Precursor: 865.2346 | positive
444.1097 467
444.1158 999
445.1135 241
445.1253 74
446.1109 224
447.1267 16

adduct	[2M+Na]+
formula	C18H23N5O3S2
precursor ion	C36H46N10NaO6S4+
instrument	Bruker timsTOF Pro 2
collision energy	40 eV
ccs	272.1
